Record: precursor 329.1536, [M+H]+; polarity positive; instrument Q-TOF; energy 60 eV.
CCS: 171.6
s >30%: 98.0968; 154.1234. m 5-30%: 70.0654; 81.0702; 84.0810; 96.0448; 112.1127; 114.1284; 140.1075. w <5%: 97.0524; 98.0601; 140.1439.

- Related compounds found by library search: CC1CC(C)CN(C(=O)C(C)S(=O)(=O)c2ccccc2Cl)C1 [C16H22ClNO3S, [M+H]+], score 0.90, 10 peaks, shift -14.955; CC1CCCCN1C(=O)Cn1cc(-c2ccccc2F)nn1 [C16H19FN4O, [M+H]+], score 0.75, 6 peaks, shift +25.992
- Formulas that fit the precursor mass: C12H25FN2O5S (-1.5 ppm), C15H24N2O4S (+2.0 ppm), C14H27F2O2PS (+7.9 ppm); 50 CHNOPSFCl formulas within 10 ppm
- Which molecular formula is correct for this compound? C15H24N2O4S
- Which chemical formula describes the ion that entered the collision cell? C15H25N2O4S+
- Determine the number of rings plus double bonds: 5
- Proposed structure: Cc1cc(CS(=O)(=O)C(C)C(=O)N2CC(C)CC(C)C2)no1
- Which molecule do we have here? 1-(3,5-dimethylpiperidin-1-yl)-2-[(5-methyl-1,2-oxazol-3-yl)methanesulfonyl]propan-1-one
